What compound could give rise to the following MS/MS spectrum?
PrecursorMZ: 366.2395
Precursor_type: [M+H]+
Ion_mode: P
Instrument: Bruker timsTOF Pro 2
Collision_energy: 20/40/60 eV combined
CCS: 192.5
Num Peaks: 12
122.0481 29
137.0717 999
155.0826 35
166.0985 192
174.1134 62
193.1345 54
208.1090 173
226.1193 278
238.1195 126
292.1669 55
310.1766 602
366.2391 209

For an [M+H]+ ion, the uncharged species has mass 366.2395 - 1.0073 = 365.2322 Da.
Elemental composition C19H31N3O4 (+2.1 ppm, RDBE 6), picked from 27 formulas within 10 ppm.
Product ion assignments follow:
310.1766 C15H24N3O4+, loss of butene (C4H8)
238.1195 C11H16N3O3+, loss of C8H16O
226.1193 C10H16N3O3+, loss of C9H16O
208.1090 C10H14N3O2+, loss of C9H18O2
137.0717 C7H9N2O+, loss of C12H23NO3
Possible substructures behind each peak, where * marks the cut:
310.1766 *n1nc(C(=O)N(CCC(=O)O)C2CCOCC2)cc1C(C)C
238.1195 *c1cc(C(=O)N(*)CCC(=O)O)nn1C(C)(C)C
226.1193 *N(CCC(=O)O)C(=O)c1cc(C(C)C)n(*)n1
137.0717 *C(=O)c1cc(C(C)C)n(*)n1
The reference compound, CC(C)c1cc(C(=O)N(CCC(=O)O)C2CCOCC2)nn1C(C)(C)C, has the formula C19H31N3O4.
